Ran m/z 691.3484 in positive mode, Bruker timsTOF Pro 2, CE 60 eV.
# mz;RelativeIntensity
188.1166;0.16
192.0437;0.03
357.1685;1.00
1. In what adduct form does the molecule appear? [2M+Na]+
2. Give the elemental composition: C20H22N4O
3. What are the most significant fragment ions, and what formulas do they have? 357.1685 C20H22N4NaO+, 188.1166 C9H15N3Na+
4. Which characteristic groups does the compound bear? amide, benzene ring, pyridine, pyrrolidine, pyrazole
5. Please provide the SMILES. Cc1cnn(CC2CCCN2C(=O)Cc2cccc3cccnc23)c1
